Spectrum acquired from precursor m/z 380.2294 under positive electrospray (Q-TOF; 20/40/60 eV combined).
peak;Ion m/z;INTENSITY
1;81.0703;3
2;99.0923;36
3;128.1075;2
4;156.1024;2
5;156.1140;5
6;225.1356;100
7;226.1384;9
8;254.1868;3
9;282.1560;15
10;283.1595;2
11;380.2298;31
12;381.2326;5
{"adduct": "[M+H]+", "neutral_mass": "379.2220", "candidate_formulas": "C18H29N5O4 (+0.4 ppm), C15H30FN5O5 (-2.6 ppm), C18H29F4N3O (-6.7 ppm); 32 CHNOPSFCl formulas within 10 ppm", "formula": "C18H29N5O4", "precursor_ion": "C18H30N5O4+", "groups": "amide, tertiary amine, piperazine", "smiles": "Cc1cc(NC(=O)CN2CCN(C(=O)CNC(=O)CCC(C)C)CC2)no1"}
